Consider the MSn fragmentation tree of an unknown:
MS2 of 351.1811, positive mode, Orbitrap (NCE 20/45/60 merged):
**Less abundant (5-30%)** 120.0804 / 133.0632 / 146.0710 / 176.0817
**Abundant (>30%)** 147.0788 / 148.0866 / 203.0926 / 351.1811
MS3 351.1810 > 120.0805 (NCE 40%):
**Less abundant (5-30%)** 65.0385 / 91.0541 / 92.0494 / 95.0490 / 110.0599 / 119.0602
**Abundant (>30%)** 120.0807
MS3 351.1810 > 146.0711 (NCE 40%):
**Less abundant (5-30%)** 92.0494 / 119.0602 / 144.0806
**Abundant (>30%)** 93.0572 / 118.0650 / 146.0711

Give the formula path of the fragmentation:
C20H23N4O2+ -(C12H13N3O2)-> C8H10N+
C20H23N4O2+ -(C12H15NO2)-> C8H8N3+
Q: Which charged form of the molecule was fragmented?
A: [M+H]+
Q: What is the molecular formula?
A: C20H22N4O2
Q: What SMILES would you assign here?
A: Cc1cc(C(=O)N2CCC(CO)(c3ccccc3)C2)c2c(C)[nH]nc2n1
